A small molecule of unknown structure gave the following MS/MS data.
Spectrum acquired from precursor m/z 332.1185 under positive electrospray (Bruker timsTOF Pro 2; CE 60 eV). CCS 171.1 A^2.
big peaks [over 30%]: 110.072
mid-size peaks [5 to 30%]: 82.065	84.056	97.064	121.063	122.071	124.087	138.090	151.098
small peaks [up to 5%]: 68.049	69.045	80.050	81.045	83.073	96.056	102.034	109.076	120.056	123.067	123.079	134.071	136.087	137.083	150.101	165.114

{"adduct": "[M+H]+", "formula": "C15H17N5O2S", "name": "2-{[4-(5-methyl-1H-1,2,4-triazol-3-yl)piperidin-1-yl]sulfonyl}benzonitrile", "smiles": "Cc1nc(C2CCN(S(=O)(=O)c3ccccc3C#N)CC2)n[nH]1"}
